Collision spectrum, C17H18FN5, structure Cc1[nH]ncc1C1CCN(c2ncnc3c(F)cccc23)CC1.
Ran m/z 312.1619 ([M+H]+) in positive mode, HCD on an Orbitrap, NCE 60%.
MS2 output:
strong (>30%): 149.0506 [C8H6FN2+] 176.0616 [C9H7FN3+]
medium (5-30%): 109.0756 [C6H9N2+] 121.0757 [C7H9N2+] 156.0552 [C9H6N3+]
weak (<5%): 56.0492 [C3H6N+] 67.0539 [C5H7+] 94.0647 [C6H8N+] 95.0600 [C5H7N2+] 129.0444 [C8H5N2+] 147.0349 [C8H4FN2+] 163.0664 164.0616 [C8H7FN3+] 190.0772 [C10H9FN3+] 202.0772 [C11H9FN3+] 312.1621 [C17H19FN5+]
